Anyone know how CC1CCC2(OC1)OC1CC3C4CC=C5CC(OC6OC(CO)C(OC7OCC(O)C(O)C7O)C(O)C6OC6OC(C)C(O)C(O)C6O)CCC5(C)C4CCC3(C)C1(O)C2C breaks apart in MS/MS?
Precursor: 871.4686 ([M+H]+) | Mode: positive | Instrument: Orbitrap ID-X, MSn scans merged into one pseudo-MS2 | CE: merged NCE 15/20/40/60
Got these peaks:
{413.305, 100} {395.294, 39} {85.028, 20} {279.107, 18} {129.054, 18} {309.118, 13} {71.049, 12} {213.164, 11} {431.315, 9} {147.065, 9} {81.070, 9} {157.101, 8} {171.116, 8} {69.033, 7} {83.049, 7} {575.361, 6} {225.076, 6} {111.044, 6} {69.070, 6} {121.101, 5}
